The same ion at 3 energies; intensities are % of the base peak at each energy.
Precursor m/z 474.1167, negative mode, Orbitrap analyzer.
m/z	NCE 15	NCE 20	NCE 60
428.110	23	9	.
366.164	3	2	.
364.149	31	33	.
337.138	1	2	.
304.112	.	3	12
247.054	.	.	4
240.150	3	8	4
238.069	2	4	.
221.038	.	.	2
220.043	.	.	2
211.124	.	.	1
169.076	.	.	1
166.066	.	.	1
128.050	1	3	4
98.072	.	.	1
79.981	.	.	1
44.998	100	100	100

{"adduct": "[M+HCOO]-", "fragments": "428.110 C21H22N3O3S2-; 364.149 C21H22N3OS-; 304.112 C15H18N3O2S-", "formula": "C21H23N3O3S2", "smiles": "CC1=C(c2ccccc2)S(=O)(=O)N=C1N1CCCN(C(=O)Cc2cccs2)CC1", "name": "1-[4-(4-METHYL-1,1-DIOXIDO-5-PHENYL-3-ISOTHIAZOLYL)-1,4-DIAZEPAN-1-YL]-2-(2-THIENYL)ETHANONE"}
